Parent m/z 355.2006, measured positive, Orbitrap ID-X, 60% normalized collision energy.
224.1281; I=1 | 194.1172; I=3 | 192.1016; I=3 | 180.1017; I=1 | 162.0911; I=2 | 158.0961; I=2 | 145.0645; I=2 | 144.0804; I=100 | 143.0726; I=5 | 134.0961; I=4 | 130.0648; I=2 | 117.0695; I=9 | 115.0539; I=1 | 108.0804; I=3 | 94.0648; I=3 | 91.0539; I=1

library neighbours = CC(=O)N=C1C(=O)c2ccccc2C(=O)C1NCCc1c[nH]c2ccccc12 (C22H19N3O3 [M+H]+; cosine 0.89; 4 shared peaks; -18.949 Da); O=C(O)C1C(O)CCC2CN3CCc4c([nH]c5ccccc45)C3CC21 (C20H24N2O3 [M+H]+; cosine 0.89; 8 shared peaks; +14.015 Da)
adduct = [M+H]+
candidate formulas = C11H24F2N8O3 (-1.7 ppm), C19H28F2N2S (-2.3 ppm), C21H26N2O3 (-2.9 ppm); 20 CHNOPSFCl formulas within 5 ppm
formula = C21H26N2O3
precursor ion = C21H27N2O3+
fragments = 144.0804 C10H10N+, 143.0726 C10H9N+, 134.0961 C9H12N+, 117.0695 C9H9+, 94.0648 C6H8N+
rdbe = 10
class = Yohimbine alkaloids
np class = Alkaloids > Tryptophan alkaloids > Yohimbine-like alkaloids
smiles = COC(=O)C1C(O)CCC2CN3CCc4c([nH]c5ccccc45)C3CC21
reported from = Catharanthus roseus, Rauvolfia serpentina, Uncaria callophylla, Catharanthus lanceus and 34 more
